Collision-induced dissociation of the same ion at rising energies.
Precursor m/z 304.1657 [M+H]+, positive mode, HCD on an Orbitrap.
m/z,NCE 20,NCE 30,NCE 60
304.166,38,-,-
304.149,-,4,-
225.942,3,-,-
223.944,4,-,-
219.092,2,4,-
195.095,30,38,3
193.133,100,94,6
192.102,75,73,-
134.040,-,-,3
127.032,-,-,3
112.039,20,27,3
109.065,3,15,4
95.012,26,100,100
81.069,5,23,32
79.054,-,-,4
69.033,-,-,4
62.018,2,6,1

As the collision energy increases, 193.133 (C11H17N2O+) gives way to 95.012 (C5H3O2+) as the dominant ion.
fragments	193.133 C11H17N2O+, 192.102 C11H14NO2+, 112.039 C5H6NO2+, 109.065 C7H9O+, 95.012 C5H3O2+, 81.069 C6H9+
formula	C16H21N3O3
smiles	c1cocc1C(=O)NC1(c2nc(C(C)C)no2)CCCCC1
name	N-{1-[3-(PROPAN-2-YL)-1,2,4-OXADIAZOL-5-YL]CYCLOHEXYL}FURAN-3-CARBOXAMIDE
